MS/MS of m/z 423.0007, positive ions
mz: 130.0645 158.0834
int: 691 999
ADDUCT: [M+H]+
FORMULA: C17H15BrN2O4S
FRAGMENTS: 158.0834 C10H10N2+, 130.0645 C9H8N+
DIAGNOSTIC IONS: 130.0645 = indolylmethyl (quinolinium)
SMILES: O=C(O)C(Cc1c[nH]c2ccccc12)NS(=O)(=O)c1ccc(Br)cc1
INSTRUMENT: Orbitrap ID-X
COLLISION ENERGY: NCE 60%
